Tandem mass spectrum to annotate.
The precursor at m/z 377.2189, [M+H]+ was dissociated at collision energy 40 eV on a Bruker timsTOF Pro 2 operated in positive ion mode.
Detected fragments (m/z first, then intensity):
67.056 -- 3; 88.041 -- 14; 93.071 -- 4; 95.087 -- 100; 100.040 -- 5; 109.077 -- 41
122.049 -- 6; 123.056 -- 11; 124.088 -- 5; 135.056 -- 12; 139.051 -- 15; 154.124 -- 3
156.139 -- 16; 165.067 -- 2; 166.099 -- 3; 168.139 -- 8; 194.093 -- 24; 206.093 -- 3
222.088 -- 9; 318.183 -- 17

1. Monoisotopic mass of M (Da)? 376.2111
2. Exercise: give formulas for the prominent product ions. 318.183 C17H24N3O3+; 194.093 C9H12N3O2+; 156.139 C9H18NO+; 139.051 C6H7N2O2+; 135.056 C7H7N2O+; 109.077 C6H9N2+; 95.087 C7H11+; 88.041 C3H6NO2+
3. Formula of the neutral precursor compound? C19H28N4O4
4. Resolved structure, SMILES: CN1C(=O)COC(C(=O)N2CCOCC3(CCCC3)C2)C1c1cnn(C)c1
